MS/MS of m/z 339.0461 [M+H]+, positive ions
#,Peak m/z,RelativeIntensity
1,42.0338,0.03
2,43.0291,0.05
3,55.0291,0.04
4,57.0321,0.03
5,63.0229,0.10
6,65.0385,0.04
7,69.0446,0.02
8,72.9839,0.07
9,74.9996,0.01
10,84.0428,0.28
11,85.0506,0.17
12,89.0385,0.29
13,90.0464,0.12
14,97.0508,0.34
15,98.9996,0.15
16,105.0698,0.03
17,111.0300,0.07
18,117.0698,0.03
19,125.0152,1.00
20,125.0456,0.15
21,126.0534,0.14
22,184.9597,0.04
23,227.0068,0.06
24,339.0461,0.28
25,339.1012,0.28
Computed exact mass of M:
338.0378
Elemental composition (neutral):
C13H15BrN4O2
Elemental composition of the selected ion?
C13H16BrN4O2+
Putative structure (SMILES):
CC(C)c1ccc(OCC(=O)Nc2ncn[nH]2)c(Br)c1
Compound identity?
2-(2-bromo-4-propan-2-ylphenoxy)-N-(1H-1,2,4-triazol-5-yl)acetamide
Which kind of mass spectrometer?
Orbitrap ID-X, MSn scans merged into one pseudo-MS2
Collision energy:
merged NCE 20/30/40/60
